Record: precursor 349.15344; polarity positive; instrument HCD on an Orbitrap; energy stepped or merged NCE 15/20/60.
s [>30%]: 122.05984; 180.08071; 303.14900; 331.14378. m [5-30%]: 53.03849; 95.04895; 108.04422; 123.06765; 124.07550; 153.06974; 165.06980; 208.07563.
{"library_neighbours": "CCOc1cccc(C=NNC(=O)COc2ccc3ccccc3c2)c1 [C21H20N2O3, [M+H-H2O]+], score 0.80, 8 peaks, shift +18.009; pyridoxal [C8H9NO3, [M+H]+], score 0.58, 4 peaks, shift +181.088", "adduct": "[M+H]+", "formula": "C21H20N2O3", "smiles": "CC(=NNC(=O)C(O)(c1ccccc1)c1ccccc1)c1ccc(C)o1"}
